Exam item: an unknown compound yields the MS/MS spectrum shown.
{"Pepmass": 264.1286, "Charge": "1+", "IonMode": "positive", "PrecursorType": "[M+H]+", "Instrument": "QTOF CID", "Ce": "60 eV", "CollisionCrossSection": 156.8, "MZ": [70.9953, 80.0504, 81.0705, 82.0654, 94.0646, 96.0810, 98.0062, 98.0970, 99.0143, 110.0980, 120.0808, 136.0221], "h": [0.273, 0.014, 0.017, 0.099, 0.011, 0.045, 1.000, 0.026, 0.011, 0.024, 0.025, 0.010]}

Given [M+H]+, one obtains M = 264.1286 - 1.0073 = 263.1213 Da.
Taking C12H17N5S from the 13 candidates at 10 ppm (+3.3 ppm error, RDBE 7).
Key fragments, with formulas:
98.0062 C4H4NS+, loss of C8H14N4
96.0810 C6H10N+, loss of C6H8N4S
82.0654 C5H8N+, loss of C7H10N4S
Verdict: 1-[(1,3-thiazol-4-yl)methyl]-2-[(1H-1,2,4-triazol-1-yl)methyl]piperidine, formula C12H17N5S, SMILES c1ncn(CC2CCCCN2Cc2cscn2)n1.
